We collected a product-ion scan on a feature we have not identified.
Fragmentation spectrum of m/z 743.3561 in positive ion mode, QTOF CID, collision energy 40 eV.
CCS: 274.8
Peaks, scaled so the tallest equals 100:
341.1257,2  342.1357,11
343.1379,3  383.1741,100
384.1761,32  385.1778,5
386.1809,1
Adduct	[2M+Na]+
Formula	C23H24N2O2
Smiles	C=CCOc1ccccc1C(=O)N1CCC(c2c[nH]c3ccccc23)CC1
